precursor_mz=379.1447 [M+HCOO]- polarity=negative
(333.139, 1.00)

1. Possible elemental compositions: C16H22N4O2S (+0.4 ppm), C15H24ClFN2O3 (+1.6 ppm), C14H27N2O3PS (-4.5 ppm); 26 CHNOPSFCl formulas within 5 ppm
2. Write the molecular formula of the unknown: C16H22N4O2S
3. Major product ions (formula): 333.139 C16H21N4O2S-
4. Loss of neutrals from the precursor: CH2O2 (formic acid from the adduct) to 333.139
5. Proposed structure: Cc1ccc(NCCNS(=O)(=O)c2cc(C)c(C)cc2C)nn1
6. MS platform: Orbitrap ID-X
7. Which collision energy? NCE 20%
